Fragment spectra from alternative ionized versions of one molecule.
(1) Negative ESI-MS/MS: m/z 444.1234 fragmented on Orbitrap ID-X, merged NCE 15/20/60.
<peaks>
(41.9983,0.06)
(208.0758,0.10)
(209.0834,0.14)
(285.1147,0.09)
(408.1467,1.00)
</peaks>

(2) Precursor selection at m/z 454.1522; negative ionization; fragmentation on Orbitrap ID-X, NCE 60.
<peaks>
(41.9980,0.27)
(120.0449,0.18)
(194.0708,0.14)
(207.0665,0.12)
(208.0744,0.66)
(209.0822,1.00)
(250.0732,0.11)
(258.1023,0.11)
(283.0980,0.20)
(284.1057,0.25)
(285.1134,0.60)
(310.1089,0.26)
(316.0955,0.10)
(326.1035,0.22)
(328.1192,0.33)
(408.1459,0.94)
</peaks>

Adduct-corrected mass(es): 409.1540 from 444.1234 as [M+Cl]-, 409.1540 from 454.1522 as [M+HCOO]-.
- Molecular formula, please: C24H19N5O2
- Assigned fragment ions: from the [M+HCOO]- precursor, 408.1459 C24H18N5O2-; 328.1192 C19H14N5O-; 326.1035 C19H12N5O-; 120.0449 C7H6NO-; 41.9980 CNO-
- Report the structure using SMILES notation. O=C(NCc1ccco1)c1cccc(Nc2c(-c3ccccc3)nc3cnccn23)c1
- Name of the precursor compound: N-[(FURAN-2-YL)METHYL]-3-({2-PHENYLIMIDAZO[1,2-A]PYRAZIN-3-YL}AMINO)BENZAMIDE
